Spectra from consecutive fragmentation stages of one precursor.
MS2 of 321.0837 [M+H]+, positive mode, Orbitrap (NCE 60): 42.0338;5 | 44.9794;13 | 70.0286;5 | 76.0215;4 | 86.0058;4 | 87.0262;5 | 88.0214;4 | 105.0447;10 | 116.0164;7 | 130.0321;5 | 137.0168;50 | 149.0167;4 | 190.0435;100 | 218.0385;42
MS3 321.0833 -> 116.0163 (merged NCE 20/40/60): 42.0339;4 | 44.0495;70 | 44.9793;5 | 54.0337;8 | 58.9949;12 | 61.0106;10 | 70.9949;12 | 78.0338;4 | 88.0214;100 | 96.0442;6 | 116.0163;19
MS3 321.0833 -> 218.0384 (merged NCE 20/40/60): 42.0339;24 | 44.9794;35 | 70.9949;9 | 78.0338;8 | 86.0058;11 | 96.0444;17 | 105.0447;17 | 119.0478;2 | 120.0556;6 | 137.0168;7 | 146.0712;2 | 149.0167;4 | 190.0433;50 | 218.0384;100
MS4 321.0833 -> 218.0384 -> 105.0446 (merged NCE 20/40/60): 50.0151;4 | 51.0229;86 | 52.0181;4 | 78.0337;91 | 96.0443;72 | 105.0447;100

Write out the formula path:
C14H17N4OS2+ -(C10H11N3S)-> C4H6NOS+
C14H17N4OS2+ -(C4H9NS)-> C10H8N3OS+
1. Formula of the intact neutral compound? C14H16N4OS2
2. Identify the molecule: N-[4-METHYL-5-(THIOMORPHOLINE-4-CARBONYL)-1,3-THIAZOL-2-YL]PYRIDIN-2-AMINE
3. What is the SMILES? Cc1nc(Nc2ccccn2)sc1C(=O)N1CCSCC1
